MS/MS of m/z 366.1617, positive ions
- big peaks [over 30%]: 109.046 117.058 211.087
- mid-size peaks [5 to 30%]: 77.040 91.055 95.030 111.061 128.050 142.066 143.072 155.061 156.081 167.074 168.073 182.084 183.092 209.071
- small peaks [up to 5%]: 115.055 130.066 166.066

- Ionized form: [M+H]+
- Formulas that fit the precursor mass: C21H20FN3O2 (+1.3 ppm), C13H24F5N3OS (-4.4 ppm), C18H24FN3O2S (-7.9 ppm); 75 CHNOPSFCl formulas within 10 ppm
- Determine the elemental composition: C21H20FN3O2
- Main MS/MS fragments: 209.071 C13H9N2O+; 167.074 C9H10FNO+; 111.061 C7H8F+; 109.046 C7H6F+; 95.030 C6H4F+
- What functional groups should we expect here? amide; alcohol; benzene ring; pyrazole; aryl fluoride
- Structure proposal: O=C(NCc1ccc(CO)c(F)c1)c1nn(-c2ccccc2)c2c1CCC2
- MS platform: Bruker timsTOF Pro 2
- Collision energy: 60 eV
- CCS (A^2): 196.7
